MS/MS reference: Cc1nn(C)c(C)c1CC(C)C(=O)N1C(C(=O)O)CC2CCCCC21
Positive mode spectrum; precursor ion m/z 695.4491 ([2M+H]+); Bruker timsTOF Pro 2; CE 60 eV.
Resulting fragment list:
SMALL: m/z 124.0887
MEDIUM: m/z 170.1168, 124.1117, 197.1201
LARGE: m/z 123.0928, 348.2288, 179.1182
CCS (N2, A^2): 265.4
